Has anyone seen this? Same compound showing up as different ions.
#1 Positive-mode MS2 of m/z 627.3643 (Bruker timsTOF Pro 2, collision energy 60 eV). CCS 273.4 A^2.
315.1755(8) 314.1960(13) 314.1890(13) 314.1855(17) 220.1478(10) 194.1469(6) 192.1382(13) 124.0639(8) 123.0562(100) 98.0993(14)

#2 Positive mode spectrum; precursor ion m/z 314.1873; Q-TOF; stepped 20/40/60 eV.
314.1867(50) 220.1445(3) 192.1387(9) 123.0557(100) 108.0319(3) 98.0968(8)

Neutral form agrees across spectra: 313.1785 from 627.3643 as [2M+H]+, 313.1800 from 314.1873 as [M+H]+.
Q: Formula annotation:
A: C18H23N3O2
Q: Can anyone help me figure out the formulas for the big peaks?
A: from the [2M+H]+ precursor, 314.1855 C18H24N3O2+, 192.1382 C12H18NO+, 123.0562 C6H7N2O+
Q: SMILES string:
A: CCc1cc(C(=O)N2CCC(COc3ccccc3)CC2)[nH]n1
